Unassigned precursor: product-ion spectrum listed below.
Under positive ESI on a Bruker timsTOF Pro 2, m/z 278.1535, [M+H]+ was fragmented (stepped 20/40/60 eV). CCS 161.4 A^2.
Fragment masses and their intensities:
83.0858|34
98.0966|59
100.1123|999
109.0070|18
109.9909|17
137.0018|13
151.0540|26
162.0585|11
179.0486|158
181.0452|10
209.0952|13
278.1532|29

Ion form [M+H]+; neutral M computed as 278.1535 - 1.0073 = 277.1462.
Of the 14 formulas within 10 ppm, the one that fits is C11H23N3O3S (+0.8 ppm, RDBE 2).
Proposed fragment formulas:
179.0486 C5H11N2O3S+, loss of C6H13N
100.1123 C6H14N+, loss of C5H10N2O3S
98.0966 C6H12N+, loss of C5H12N2O3S
83.0858 C6H11+, loss of C5H13N3O3S
Structural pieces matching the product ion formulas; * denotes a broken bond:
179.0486 *S(=O)(=O)NCC(=O)NCCC
100.1123 *N1CCCCC1C
98.0966 *N1CCCCC1C
83.0858 *CCCCC(*)C
Verdict: 2-{[(2-methylpiperidin-1-yl)sulfonyl]amino}-N-propylacetamide, formula C11H23N3O3S, SMILES CCCNC(=O)CNS(=O)(=O)N1CCCCC1C.
